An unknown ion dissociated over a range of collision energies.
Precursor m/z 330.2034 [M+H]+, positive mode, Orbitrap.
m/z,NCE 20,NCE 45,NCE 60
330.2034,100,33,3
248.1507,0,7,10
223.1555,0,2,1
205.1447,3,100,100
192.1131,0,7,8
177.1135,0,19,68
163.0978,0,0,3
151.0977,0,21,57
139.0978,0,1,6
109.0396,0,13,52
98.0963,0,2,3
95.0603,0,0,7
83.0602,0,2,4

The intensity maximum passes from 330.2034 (C16H24N7O+) at low energy to 205.1447 (C11H17N4+) at high energy.
Q: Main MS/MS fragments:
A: 248.1507 C12H18N5O+, 205.1447 C11H17N4+, 177.1135 C9H13N4+, 151.0977 C7H11N4+, 109.0396 C5H5N2O+
Q: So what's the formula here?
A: C16H23N7O
Q: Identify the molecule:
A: N-{1-[6-(DIMETHYLAMINO)PYRIMIDIN-4-YL]PIPERIDIN-3-YL}-1-METHYL-1H-PYRAZOLE-5-CARBOXAMIDE
Q: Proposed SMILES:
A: CN(C)c1cc(N2CCCC(NC(=O)c3ccnn3C)C2)ncn1
